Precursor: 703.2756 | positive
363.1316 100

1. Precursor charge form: [2M+Na]+
2. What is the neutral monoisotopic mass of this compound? 340.1423
3. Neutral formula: C19H20N2O4
4. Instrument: Bruker timsTOF Pro 2
5. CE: 40 eV
6. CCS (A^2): 296.1
